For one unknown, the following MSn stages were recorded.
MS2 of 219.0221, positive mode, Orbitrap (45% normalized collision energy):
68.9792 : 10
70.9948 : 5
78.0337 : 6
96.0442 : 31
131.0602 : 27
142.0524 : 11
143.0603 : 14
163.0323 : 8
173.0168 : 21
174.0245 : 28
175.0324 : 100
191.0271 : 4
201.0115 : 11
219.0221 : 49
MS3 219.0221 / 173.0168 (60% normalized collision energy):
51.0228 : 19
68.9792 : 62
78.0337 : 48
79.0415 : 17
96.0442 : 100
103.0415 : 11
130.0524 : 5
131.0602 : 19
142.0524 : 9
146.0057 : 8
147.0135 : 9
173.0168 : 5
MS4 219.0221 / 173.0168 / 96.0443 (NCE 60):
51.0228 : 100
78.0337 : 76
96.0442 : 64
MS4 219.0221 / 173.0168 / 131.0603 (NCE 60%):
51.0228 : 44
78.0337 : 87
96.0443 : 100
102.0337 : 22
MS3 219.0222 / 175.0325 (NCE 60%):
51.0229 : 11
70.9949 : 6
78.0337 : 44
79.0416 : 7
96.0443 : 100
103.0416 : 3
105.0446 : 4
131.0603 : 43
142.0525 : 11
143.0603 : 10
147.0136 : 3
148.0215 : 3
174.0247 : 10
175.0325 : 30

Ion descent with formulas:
C10H7N2O2S+, minus CH2O2 gives C9H5N2S+
C10H7N2O2S+, minus CO2 gives C9H7N2S+
{"adduct": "[M+H]+", "formula": "C10H6N2O2S", "smiles": "s1c(C(=O)O)cc2c1nc1ccccn12"}
